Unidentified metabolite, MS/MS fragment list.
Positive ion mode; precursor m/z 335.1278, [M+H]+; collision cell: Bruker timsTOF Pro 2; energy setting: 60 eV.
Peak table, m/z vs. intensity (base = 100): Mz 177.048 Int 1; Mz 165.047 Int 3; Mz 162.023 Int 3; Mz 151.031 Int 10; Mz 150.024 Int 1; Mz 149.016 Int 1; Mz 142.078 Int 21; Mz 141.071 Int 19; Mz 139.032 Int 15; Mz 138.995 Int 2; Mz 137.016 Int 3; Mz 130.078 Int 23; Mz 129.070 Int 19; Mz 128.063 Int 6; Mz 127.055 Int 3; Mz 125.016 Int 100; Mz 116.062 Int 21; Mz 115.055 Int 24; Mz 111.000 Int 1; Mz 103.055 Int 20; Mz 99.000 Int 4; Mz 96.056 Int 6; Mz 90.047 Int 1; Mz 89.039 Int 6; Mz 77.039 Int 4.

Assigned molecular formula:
C16H19ClN4O2
Resolved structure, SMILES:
CC(NC(=O)C1(c2ccccc2Cl)CCOCC1)c1nc[nH]n1
Name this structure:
4-(2-chlorophenyl)-N-[1-(1H-1,2,4-triazol-3-yl)ethyl]oxane-4-carboxamide
